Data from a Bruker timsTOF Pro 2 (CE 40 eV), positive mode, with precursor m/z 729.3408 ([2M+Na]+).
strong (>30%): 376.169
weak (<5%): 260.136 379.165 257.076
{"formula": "C17H27N3O3S"}
